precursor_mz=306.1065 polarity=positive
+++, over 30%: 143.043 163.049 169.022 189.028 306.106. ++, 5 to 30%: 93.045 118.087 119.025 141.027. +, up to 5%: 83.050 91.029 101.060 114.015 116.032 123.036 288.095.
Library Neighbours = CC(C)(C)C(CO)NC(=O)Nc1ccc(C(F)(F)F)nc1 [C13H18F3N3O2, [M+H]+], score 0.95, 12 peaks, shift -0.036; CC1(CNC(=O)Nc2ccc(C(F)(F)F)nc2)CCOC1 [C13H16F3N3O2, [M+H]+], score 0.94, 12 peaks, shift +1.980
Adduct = [M+H]+
Formula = C12H14F3N3O3
Smiles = N(C(=O)Nc1ccc(C(F)(F)F)nc1)C1(CO)CCOC1
Instrument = Bruker timsTOF Pro 2
Collision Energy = stepped 20/40/60 eV
Ccs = 165.1
